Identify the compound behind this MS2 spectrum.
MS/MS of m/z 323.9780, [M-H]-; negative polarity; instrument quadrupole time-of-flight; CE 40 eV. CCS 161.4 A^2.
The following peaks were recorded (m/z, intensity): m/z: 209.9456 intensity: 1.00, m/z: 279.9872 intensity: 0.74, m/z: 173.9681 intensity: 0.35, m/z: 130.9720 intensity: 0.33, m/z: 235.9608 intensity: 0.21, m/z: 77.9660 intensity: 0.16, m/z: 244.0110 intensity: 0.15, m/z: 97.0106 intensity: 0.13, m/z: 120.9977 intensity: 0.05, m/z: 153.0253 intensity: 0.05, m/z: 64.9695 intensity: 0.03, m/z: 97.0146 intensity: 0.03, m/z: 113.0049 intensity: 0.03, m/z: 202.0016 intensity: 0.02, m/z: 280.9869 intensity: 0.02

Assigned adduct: [M-H]-. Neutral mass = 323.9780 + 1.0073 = 324.9853 Da.
78 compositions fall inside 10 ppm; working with C10H12ClNO5S2 (+2.3 ppm; RDBE 5).
Fragment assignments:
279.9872 C9H11ClNO3S2-, loss of carbon dioxide (CO2)
244.0110 C9H10NO3S2-, loss of CHClO2
235.9608 C7H7ClNO2S2-, loss of C3H4O3
209.9456 C5H5ClNO2S2-, loss of C5H6O3
173.9681 C5H4NO2S2-, loss of C5H7ClO3
130.9720 C5H4ClS-, loss of C5H7NO5S
77.9660 NO2S-, loss of C10H11ClO3S
Fragmentation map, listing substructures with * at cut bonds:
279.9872 *C1CN(S(=O)(=O)c2cc(C)c(Cl)s2)CCO1
244.0110 *c1sc(S(=O)(=O)N2CCOC(*)C2)cc1C
209.9456 *N(*)S(=O)(=O)c1cc(C)c(Cl)s1
130.9720 *c1cc(C)c(Cl)s1
Spectrum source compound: Cc1cc(S(=O)(=O)N2CCOC(C(=O)O)C2)sc1Cl, C10H12ClNO5S2.
